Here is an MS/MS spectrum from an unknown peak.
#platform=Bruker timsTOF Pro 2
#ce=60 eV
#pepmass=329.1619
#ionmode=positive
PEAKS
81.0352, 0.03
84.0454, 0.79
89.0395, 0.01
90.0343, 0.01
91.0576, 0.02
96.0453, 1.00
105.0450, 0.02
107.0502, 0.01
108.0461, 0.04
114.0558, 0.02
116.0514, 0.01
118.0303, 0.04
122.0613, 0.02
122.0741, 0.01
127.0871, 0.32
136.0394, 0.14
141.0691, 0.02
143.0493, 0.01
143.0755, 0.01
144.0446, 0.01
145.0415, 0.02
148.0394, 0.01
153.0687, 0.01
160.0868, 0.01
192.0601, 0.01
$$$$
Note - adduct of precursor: [M+H]+. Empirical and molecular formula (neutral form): C17H20N4O3. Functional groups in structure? nitrile, urea, benzene ring. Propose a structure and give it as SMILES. o1nc(CN(C)C(=O)Nc2cccc(OCCCC#N)c2)cc1C. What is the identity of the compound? 1-[3-(3-cyanopropoxy)phenyl]-3-methyl-3-[(5-methyl-1,2-oxazol-3-yl)methyl]urea.
